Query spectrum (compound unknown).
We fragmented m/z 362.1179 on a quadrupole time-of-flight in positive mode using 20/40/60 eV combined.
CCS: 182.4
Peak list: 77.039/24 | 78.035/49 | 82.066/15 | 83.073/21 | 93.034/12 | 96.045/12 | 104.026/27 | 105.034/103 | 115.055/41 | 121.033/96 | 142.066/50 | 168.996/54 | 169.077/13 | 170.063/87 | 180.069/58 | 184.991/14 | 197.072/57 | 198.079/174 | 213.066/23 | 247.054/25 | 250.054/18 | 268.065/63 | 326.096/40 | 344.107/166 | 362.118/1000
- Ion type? [M+H]+
- Theoretical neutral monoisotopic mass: 361.1096
- Elemental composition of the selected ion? C17H20N3O4S+
- Can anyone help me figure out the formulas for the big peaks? 344.107 C17H18N3O3S+, 326.096 C17H16N3O2S+, 268.065 C12H14NO4S+, 197.072 C12H9N2O+, 170.063 C8H12NOS+, 168.996 C7H5O3S+, 105.034 C7H5O+, 78.035 C5H4N+
- Give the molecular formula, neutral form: C17H19N3O4S
- Substructures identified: amide, alcohol, sulfonamide, benzene ring, pyridine, piperidine
- Enter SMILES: S(=O)(=O)(c1cccc(C(=O)Nc2ccccn2)c1)N1CCCC(O)C1
